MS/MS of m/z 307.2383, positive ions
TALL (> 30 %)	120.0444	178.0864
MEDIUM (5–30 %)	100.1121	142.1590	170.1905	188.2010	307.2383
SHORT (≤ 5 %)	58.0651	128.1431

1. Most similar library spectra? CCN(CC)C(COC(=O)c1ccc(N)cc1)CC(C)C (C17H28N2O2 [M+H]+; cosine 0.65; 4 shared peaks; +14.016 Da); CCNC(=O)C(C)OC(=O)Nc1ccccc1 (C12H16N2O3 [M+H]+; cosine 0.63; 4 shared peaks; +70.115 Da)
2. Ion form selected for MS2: [M+H]+
3. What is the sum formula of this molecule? C18H30N2O2
4. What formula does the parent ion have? C18H31N2O2+
5. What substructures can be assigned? ester; tertiary amine; aniline nitrogen; benzene ring
6. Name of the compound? butacaine
7. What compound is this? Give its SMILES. CCCCN(CCCC)CCCOC(=O)c1ccc(N)cc1
8. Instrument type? Orbitrap ID-X
9. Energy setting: NCE 30
